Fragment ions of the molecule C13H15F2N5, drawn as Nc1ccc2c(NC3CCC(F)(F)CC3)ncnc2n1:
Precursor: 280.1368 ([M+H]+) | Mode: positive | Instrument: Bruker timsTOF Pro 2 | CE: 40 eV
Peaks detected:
[
162.078   100%
145.051   34%
118.040   25%
260.131   22%
135.067   9%
99.061   6%
280.137   5%
79.055   3%
]
Ion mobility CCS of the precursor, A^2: 165.9
